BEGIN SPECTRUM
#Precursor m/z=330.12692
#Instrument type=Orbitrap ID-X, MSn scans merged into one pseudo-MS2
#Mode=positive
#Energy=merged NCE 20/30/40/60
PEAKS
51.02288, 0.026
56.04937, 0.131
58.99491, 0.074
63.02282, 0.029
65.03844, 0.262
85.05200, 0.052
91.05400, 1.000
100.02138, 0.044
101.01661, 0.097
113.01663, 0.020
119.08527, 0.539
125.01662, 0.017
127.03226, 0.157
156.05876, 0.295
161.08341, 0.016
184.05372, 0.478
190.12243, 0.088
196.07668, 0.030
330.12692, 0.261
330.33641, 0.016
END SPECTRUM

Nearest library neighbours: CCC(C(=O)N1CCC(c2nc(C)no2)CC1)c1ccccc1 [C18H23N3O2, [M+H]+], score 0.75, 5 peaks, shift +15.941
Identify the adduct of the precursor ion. [M+H]+
What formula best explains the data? C17H19N3O2S
Structurally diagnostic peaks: 91.05400 = benzyl/tropylium
What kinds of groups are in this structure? amide, lactam, benzene ring, piperazine, thiazole
Identify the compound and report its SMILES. CCC(C(=O)N1CCN(c2nccs2)C(=O)C1)c1ccccc1
Which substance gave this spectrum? 4-(2-phenylbutanoyl)-1-(1,3-thiazol-2-yl)piperazin-2-one
